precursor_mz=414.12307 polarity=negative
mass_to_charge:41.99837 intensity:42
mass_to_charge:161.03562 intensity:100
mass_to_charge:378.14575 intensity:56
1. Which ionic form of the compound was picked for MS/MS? [M+Cl]-
2. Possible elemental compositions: C14H21N9O2S (-0.6 ppm), C21H21N3O4 (+1.2 ppm), C13H22F5N3O4 (+1.6 ppm), C22H22FN3S (+4.8 ppm), C12H26N7O3PS (-4.9 ppm); 45 CHNOPSFCl formulas within 5 ppm
3. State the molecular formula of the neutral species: C21H21N3O4
4. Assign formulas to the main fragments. 378.14575 C21H20N3O4-, 161.03562 C8H5N2O2-, 41.99837 CNO-
5. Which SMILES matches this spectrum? COc1cccc(C2(NC(=O)CCn3c(=O)[nH]c(=O)c4ccccc43)CC2)c1
6. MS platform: Orbitrap ID-X, MSn scans merged into one pseudo-MS2
7. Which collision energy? merged NCE 15/20/40/60
